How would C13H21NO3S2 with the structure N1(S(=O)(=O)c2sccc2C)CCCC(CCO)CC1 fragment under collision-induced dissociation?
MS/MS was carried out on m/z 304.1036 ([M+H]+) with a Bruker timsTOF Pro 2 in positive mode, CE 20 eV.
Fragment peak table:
[96.082,0.02] "C6H10N+", [98.097,0.02] "C6H12N+", [109.102,0.06] "C8H13+", [110.097,0.05] "C7H12N+", [112.113,0.05] "C7H14N+", [124.113,0.19] "C8H14N+", [125.120,0.46] "C8H15N+", [128.108,0.05] "C7H14NO+", [142.124,0.04] "C8H16NO+", [143.128,0.03],
[160.973,0.51] "C5H5O2S2+", [189.999,0.10] "C6H8NO2S2+", [204.015,0.22] "C7H10NO2S2+", [222.131,0.03], [286.094,1.00] "C13H20NO2S2+", [304.105,0.37] "C13H22NO3S2+"
